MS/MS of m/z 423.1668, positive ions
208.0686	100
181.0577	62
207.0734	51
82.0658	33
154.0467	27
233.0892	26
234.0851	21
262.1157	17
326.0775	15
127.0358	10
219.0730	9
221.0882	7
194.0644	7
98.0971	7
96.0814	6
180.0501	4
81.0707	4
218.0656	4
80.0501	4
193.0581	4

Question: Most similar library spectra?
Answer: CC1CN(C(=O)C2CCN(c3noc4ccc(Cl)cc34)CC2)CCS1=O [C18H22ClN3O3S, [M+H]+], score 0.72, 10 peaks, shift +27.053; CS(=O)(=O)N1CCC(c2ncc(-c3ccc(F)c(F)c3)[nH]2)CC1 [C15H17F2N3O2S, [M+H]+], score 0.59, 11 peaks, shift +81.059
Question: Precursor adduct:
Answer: [M+H]+
Question: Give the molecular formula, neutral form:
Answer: C20H24F2N4O2S
Question: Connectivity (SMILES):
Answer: O=S(=O)(N1CCC(c2ncc(-c3ccc(F)c(F)c3)[nH]2)CC1)N1CC2CCC1C2
Question: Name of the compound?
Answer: 2-({4-[5-(3,4-difluorophenyl)-1H-imidazol-2-yl]piperidin-1-yl}sulfonyl)-2-azabicyclo[2.2.1]heptane
Question: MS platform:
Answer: Bruker timsTOF Pro 2
Question: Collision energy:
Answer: 60 eV
Question: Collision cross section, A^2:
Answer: 197.8
